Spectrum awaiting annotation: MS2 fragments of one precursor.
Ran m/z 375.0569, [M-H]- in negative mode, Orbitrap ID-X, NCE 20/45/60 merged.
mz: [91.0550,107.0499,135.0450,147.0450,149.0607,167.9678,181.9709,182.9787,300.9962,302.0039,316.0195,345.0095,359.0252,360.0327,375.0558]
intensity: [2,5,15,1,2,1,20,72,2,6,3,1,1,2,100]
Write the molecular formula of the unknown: C18H17ClN2O3S
SMILES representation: c1c(Cl)ccc2nc(NC(=O)CCc3ccc(OC)c(OC)c3)sc12
